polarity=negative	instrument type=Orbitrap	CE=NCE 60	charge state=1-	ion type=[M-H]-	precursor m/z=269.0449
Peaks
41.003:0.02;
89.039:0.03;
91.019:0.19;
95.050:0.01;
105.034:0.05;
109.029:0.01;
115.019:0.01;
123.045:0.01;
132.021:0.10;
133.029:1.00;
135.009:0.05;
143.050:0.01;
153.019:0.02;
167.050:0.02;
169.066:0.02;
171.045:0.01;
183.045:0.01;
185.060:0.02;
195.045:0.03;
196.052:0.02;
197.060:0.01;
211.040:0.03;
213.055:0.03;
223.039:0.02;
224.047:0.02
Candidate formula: C15H10O5. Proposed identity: 7,3',4'-Trihydroxyflavone. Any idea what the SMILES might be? O=c1cc(-c2ccc(O)c(O)c2)oc2cc(O)ccc12. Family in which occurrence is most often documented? Fabaceae.
